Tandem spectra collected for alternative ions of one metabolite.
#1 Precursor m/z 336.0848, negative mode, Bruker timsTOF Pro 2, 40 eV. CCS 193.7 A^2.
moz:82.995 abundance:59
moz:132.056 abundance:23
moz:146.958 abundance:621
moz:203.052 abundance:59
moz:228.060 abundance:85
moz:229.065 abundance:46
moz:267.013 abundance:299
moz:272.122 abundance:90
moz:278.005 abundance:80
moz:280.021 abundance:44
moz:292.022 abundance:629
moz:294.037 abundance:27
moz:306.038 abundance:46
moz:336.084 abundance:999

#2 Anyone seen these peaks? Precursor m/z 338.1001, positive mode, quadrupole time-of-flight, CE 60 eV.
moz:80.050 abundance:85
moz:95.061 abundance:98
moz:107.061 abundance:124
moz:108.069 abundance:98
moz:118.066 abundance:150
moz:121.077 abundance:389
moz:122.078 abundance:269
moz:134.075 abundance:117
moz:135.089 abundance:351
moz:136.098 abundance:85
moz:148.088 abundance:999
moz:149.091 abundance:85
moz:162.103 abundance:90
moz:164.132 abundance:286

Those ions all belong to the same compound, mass 337.0921 from 336.0848 as [M-H]-, 337.0928 from 338.1001 as [M+H]+.
{"formula": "C15H19N3O2S2", "fragments": "from the [M+H]+ precursor, 164.132 C10H16N2+, 148.088 C8H10N3+, 121.077 C7H9N2+, 118.066 C8H8N+, 107.061 C6H7N2+", "smiles": "Cc1cc(NS(=O)(=O)c2ccsc2)cnc1N1CCCCC1", "name": "N-[5-methyl-6-(piperidin-1-yl)pyridin-3-yl]thiophene-3-sulfonamide"}
